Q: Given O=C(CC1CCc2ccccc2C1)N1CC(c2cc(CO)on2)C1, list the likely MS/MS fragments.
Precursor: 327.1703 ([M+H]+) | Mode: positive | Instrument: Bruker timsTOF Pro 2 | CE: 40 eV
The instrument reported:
**+++, >30%** 126.0552 [C6H8NO2+], 129.0702 [C10H9+], 155.0822 [C7H11N2O2+]
**++, 5-30%** 112.1120 [C7H14N+], 128.0619 [C10H8+], 214.0026
